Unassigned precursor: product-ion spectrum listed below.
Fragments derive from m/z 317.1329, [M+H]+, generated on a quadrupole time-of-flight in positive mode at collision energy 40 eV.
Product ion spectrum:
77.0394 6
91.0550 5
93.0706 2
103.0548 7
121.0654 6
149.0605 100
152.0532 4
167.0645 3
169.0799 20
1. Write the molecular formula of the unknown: C17H20N2O2S
2. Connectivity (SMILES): CCc1cc(C(=O)N2CCC(c3nccs3)CC2)ccc1O
